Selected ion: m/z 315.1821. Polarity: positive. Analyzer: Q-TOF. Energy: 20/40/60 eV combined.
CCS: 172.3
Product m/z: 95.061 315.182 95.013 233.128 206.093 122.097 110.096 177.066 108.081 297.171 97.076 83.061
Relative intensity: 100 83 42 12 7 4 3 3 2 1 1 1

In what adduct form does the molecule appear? [M+H]+
Composition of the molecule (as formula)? C17H22N4O2
Molecular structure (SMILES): Cn1ccnc1CN(C(=O)c1ccoc1)C1CC12CCNCC2
